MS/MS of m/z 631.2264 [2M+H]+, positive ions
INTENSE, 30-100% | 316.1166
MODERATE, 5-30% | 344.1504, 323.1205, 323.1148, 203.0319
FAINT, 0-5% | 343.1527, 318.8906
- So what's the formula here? C15H16F3NO3
- What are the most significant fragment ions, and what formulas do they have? 203.0319 C9H6F3O2+
- Connectivity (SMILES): O=C(c1cccc(OCC(F)(F)F)c1)N1CC2(CCOC2)C1
- Instrument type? Bruker timsTOF Pro 2
- Which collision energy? stepped 20/40/60 eV
- CCS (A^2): 241.1
